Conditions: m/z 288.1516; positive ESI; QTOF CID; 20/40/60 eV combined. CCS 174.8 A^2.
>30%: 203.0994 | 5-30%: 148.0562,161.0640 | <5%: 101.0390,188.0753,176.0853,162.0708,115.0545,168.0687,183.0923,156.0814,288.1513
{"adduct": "[M+H]+", "formula": "C16H18FN3O", "groups": "amide; benzene ring; pyrazole; aryl fluoride", "smiles": "Cc1cnn(-c2ccc(C(C)NC(=O)C3CC3)cc2F)c1"}
